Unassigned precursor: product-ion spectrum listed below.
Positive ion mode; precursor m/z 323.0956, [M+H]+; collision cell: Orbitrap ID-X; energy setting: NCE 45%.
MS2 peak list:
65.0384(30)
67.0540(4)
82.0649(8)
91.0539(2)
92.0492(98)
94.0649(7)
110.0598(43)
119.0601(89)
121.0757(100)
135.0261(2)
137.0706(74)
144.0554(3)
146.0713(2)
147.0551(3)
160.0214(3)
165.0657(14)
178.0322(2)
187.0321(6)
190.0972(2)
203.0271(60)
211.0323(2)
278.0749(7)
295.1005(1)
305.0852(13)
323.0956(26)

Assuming [M+H]+, subtracting the adduct gives 323.0956 - 1.0073 = 322.0883 Da for the neutral.
At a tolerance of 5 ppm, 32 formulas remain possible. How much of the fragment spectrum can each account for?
C16H16ClFN2O2 -0.3 ppm, 96%
C17H14N4OS -1.6 ppm, 98%
C11H13F3N4O4 -1.8 ppm, 99%
C12H17F2N2O4P -3.3 ppm, 96%
C13H17ClF2N2O3 -3.9 ppm, 96%
C11H13F3N4O4 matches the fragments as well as C17H14N4OS; still, the formula is C17H14N4OS (-1.6 ppm, RDBE 13).
So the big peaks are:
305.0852 C17H13N4S+, loss of water (H2O)
203.0271 C10H7N2OS+, loss of C7H8N2
187.0321 C10H7N2S+, loss of C7H8N2O
147.0551 C8H7N2O+, loss of C9H8N2S
121.0757 C7H9N2+, loss of C10H6N2OS
119.0601 C7H7N2+, loss of C10H8N2OS
Fragmentation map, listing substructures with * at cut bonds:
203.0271 *C(=O)Nc1nc(-c2ccccc2)cs1
147.0551 *C(=O)c1cc(C2CC2)ncn1
121.0757 *c1cc(C2CC2)ncn1
119.0601 *c1cc(C2CC2)ncn1
Record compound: 6-Cyclopropyl-N-(4-phenyl-1,3-thiazol-2-yl)pyrimidine-4-carboxamide [C17H14N4OS] O=C(Nc1nc(-c2ccccc2)cs1)c1cc(C2CC2)ncn1
